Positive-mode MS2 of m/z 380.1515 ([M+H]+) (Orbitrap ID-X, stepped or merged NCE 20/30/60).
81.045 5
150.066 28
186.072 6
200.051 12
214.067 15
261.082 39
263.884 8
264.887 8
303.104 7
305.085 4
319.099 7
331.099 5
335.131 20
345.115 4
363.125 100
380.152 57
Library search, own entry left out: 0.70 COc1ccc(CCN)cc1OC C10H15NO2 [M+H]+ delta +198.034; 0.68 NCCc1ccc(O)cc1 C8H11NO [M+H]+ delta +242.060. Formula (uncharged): C20H18FN5O2. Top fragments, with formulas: 363.125 C20H16FN4O2+; 335.131 C19H16FN4O+; 150.066 C7H8N3O+. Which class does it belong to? Phenylpyridines. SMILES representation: COc1cccc(-c2cc(F)ccc2C2Cc3nc(N)nc(C)c3C(=O)N2)n1. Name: NVP-HSP990.
